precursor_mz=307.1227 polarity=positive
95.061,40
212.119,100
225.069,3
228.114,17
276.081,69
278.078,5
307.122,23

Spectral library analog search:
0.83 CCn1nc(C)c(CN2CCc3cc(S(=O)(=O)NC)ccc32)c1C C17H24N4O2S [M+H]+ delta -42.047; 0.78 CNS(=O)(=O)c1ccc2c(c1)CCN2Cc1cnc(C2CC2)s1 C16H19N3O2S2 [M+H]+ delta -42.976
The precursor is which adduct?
[M+H]+
Possible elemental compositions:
C22H14N2 (-0.9 ppm), C14H18N4O2S (+1.2 ppm), C15H19N2O3P (+6.8 ppm), C13H23Cl2F3 (+8.3 ppm); 41 CHNOPSFCl formulas within 10 ppm
Which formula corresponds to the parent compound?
C14H18N4O2S
Precursor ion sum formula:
C14H19N4O2S+
What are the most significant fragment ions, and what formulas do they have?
276.081 C13H14N3O2S+; 212.119 C13H14N3+; 95.061 C5H7N2+
Losses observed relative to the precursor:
CH5N (methylamine) to 276.081
Substructure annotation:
aniline nitrogen, sulfonamide, benzene ring, imidazole
Give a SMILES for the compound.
Cn1cncc1CN1CCc2cc(S(=O)(=O)NC)ccc21
Compound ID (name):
N-methyl-1-[(1-methyl-1H-imidazol-5-yl)methyl]-2,3-dihydro-1H-indole-5-sulfonamide
MS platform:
Bruker timsTOF Pro 2
Energy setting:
20 eV
Collision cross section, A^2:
181.0
